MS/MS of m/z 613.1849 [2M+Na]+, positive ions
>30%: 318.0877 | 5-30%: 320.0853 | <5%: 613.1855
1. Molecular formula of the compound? C15H18ClNO3
2. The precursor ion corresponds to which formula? C30H36Cl2N2NaO6+
3. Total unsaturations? 7
4. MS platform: Bruker timsTOF Pro 2
5. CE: 20 eV
6. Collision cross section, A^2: 234.1
